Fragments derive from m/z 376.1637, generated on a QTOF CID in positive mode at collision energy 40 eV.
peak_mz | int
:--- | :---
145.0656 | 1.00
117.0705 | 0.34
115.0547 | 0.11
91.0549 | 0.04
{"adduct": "[M+H]+", "formula": "C20H20F3N3O", "fragments": "145.0656 C10H9O+; 115.0547 C9H7+", "smiles": "C1CN(C(=O)c2cccc3c2CCC3)CCN1c1ccc(C(F)(F)F)cn1"}
